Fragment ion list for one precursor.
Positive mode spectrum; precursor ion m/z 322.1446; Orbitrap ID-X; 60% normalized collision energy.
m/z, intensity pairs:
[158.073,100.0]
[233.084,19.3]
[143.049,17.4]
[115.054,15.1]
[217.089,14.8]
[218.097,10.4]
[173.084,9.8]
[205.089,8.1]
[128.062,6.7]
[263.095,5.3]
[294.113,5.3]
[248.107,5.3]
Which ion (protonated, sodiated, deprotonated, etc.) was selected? [M+H]+
Determine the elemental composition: C20H19NO3
Detected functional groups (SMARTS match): ester; methoxy; aniline nitrogen; benzene ring
Molecule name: CDC25B-IN-1
Deduced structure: CCOC(=O)c1cccc(Nc2cc(OC)cc3ccccc23)c1
